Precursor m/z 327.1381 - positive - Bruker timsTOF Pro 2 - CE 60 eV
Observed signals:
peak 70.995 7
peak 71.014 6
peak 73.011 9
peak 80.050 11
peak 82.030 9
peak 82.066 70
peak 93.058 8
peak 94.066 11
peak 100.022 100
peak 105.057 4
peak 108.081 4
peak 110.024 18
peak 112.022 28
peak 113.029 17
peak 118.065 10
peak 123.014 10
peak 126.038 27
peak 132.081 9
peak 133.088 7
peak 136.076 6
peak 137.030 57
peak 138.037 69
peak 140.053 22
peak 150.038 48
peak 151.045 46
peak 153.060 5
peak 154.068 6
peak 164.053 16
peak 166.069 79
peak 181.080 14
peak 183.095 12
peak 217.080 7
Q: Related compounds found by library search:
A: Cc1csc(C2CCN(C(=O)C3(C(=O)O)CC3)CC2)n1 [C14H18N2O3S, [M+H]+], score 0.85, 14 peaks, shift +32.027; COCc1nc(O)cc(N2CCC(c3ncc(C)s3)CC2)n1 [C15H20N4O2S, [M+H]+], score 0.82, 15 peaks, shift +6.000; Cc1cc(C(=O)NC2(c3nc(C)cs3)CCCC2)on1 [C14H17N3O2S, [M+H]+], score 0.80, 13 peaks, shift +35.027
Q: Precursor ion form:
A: [M+H]+
Q: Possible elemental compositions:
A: C8H19F5N6S (-1.2 ppm), C15H22N2O4S (+2.4 ppm), C19H14N6 (+8.7 ppm), C8H14F4N10 (-9.4 ppm); 54 CHNOPSFCl formulas within 10 ppm
Q: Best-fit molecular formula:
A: C15H22N2O4S
Q: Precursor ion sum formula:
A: C15H23N2O4S+
Q: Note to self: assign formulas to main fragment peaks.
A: 166.069 C9H12NS+; 138.037 C7H8NS+; 137.030 C7H7NS+; 100.022 C4H6NS+; 82.066 C5H8N+
Q: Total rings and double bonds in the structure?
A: 6
Q: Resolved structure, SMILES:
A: CCOC(=O)CC(O)C(=O)N1CCC(c2nc(C)cs2)CC1
